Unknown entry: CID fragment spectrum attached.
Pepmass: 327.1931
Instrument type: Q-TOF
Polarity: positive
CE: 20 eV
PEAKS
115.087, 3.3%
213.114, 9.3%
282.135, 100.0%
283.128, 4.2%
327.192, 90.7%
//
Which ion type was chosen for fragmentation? [M+H]+. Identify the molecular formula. C17H22N6O. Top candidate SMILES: CN(C)C(=O)NCCNc1nc(-c2ccncc2)nc2c1CCC2.
